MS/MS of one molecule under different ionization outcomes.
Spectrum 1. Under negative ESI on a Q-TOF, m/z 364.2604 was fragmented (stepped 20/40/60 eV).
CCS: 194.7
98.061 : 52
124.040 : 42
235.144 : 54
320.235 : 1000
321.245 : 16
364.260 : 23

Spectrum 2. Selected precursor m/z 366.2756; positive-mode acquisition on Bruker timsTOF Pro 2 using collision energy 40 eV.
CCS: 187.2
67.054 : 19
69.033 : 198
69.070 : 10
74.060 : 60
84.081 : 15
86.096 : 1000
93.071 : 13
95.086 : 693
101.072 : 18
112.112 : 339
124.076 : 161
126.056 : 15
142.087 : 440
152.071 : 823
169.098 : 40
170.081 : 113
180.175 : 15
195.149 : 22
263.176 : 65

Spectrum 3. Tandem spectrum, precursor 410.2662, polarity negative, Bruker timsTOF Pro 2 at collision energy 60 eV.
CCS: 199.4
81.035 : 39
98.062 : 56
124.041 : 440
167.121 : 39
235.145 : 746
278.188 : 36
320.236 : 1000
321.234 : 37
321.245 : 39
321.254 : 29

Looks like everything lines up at 365.2677 from 364.2604 as [M-H]-; 365.2683 from 366.2756 as [M+H]+; 365.2680 from 410.2662 as [M+HCOO]- neutral.
formula: C20H35N3O3
fragments: from the [M-H]- precursor, 320.235 C18H30N3O2-; 235.144 C13H19N2O2-; 124.040 C6H6NO2-; 98.061 C5H8NO-
smiles: C(=O)(NCC1(N2CCCCC2)CCCCC1)C(NC(=O)C1CC1)C(C)O
